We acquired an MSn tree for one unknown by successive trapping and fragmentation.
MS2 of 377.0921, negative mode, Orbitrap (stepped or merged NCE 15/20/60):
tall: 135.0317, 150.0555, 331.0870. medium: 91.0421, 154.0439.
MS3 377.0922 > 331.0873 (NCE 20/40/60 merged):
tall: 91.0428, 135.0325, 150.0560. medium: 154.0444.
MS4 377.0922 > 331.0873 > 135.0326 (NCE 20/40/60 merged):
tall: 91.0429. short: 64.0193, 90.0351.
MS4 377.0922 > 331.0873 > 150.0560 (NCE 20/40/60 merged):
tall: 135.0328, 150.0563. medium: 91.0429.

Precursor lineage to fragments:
C16H17N4O5S- -(CH2O2)-> C15H15N4O3S- -(C8H10N3OS)-> C7H5NO2-
C16H17N4O5S- -(CH2O2)-> C15H15N4O3S- -(C7H7N3OS)-> C8H8NO2-
ADDUCT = [M+HCOO]-
FORMULA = C15H16N4O3S
SMILES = COC(=O)c1ccc(NC(=O)Nc2c3c(nn2C)CSC3)cc1
